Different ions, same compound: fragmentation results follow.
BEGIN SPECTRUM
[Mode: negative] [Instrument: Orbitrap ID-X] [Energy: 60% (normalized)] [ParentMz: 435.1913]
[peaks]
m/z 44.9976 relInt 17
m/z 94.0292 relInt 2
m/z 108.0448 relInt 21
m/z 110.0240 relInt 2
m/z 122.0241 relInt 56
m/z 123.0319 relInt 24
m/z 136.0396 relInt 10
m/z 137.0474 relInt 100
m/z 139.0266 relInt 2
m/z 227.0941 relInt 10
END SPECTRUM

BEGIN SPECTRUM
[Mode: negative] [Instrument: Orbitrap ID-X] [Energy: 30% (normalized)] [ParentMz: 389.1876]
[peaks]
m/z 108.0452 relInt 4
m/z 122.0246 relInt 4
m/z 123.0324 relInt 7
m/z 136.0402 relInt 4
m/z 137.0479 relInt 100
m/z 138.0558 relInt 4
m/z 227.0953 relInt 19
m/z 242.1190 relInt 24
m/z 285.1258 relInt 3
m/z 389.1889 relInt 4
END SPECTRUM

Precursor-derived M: 390.1931 from 435.1913 as [M+HCOO]-, 390.1949 from 389.1876 as [M-H]-.
formula	C24H26N2O3
fragments	from the [M+HCOO]- precursor, 137.0474 C7H7NO2-; 136.0396 C7H6NO2-; 123.0319 C6H5NO2-; 122.0241 C6H4NO2-; 108.0448 C6H6NO-
smiles	Cc1ccc(COc2cn(CC(=O)NCCc3ccccc3)c(C)cc2=O)cc1
